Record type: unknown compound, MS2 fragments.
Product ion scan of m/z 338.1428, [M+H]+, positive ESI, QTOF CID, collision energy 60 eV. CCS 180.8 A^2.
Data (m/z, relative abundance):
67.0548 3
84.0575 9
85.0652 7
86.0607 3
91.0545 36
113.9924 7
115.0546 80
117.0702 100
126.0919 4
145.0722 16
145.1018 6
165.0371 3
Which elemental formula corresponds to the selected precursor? C17H24NO4S+
Formula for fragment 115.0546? C9H7+
Loss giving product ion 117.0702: C8H15NO4S
Are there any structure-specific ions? 91.0545 = benzyl/tropylium
What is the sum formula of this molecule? C17H23NO4S
RDBE: 7
Functional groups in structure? amide, benzene ring
Structure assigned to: 2-(2,3-dihydro-1H-indene-5-sulfonyl)-N-[(oxolan-2-yl)methyl]propanamide
Translate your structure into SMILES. CC(C(=O)NCC1CCCO1)S(=O)(=O)c1ccc2c(c1)CCC2
